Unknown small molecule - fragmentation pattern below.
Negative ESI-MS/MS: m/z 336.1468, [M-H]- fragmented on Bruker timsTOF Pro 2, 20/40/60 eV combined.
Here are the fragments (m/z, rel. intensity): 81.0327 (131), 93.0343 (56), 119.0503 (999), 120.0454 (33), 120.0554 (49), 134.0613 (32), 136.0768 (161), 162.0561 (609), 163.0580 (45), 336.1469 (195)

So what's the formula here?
C18H19N5O2
Molecular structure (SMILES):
CC(NC(=O)Nc1cnn(Cc2ccccn2)c1)c1cccc(O)c1
